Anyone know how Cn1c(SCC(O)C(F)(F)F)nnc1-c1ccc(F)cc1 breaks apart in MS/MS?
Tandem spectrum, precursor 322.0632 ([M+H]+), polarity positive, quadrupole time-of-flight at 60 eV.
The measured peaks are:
74.0062: 0.11
95.0298: 0.39 = C3H5F2O+
121.0328: 0.11
122.0408: 0.49
134.0408: 0.21
136.0565: 0.90
137.0548: 0.19
149.0519: 0.15
150.0598: 0.50
176.0624: 0.19 = C9H7FN3+
208.0347: 1.00 = C6H8F2N3OS+
210.0494: 0.13 = C9H9FN3S+
CCS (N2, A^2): 165.7
